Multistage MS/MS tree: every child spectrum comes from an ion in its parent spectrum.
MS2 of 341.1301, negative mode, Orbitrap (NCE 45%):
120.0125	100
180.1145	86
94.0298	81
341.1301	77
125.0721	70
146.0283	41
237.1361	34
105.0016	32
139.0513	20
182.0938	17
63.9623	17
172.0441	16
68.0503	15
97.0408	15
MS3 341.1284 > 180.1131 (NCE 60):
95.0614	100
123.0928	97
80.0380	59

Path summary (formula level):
C14H21N4O4S- -(C5H7NO3S)-> C9H14N3O-
What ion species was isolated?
[M-H]-
Predicted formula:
C14H22N4O4S
State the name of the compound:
N-[1-(1,3-dimethyl-2,4-dioxo-1,2,3,4-tetrahydropyrimidin-5-yl)piperidin-4-yl]cyclopropanesulfonamide
Propose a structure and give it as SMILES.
Cn1cc(N2CCC(NS(=O)(=O)C3CC3)CC2)c(=O)n(C)c1=O
